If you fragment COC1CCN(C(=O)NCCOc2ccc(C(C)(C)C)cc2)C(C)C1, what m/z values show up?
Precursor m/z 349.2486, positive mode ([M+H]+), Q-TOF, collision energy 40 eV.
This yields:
114.056 : 100 C5H8NO2+ / 98.097 : 57 C6H12N+ / 199.145 : 23 C10H19N2O2+ / 156.103 : 18 C8H14NO2+ / 71.050 : 16 C4H7O+ / 130.123 : 14 C7H16NO+ / 81.071 : 10 C6H9+ / 99.056 : 9 C4H7N2O+ / 124.076 : 9 C7H10NO+ / 167.118 : 6 C9H15N2O+
88.040 : 6 C3H6NO2+
Ion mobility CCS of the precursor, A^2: 198.9
